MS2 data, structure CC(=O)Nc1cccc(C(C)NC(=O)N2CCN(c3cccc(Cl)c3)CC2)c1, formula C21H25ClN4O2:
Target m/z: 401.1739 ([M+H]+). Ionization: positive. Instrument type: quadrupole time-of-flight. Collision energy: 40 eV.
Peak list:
strong (>30%): 197.0848 [C10H14ClN2+]
medium (5-30%): 120.0810 [C8H10N+] 154.0425 [C8H9ClN+] 162.0918 [C10H12NO+]
weak (<5%): 119.0732 [C8H9N+] 195.0693 [C10H12ClN2+]
Ion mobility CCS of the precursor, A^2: 191.8
